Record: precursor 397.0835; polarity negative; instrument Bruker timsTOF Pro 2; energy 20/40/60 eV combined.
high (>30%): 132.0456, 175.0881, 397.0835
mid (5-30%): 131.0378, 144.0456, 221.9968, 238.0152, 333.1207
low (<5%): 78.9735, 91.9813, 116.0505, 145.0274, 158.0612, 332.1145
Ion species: [M-H]-
What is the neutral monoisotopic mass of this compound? 398.0912
Annotated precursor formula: C18H16F3N2O3S-
Which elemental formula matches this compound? C18H17F3N2O3S
DBE: 10
Please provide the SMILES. c1ccc(CS(=O)(=O)NCCN2C(=O)Cc3ccccc32)c(C(F)(F)F)c1
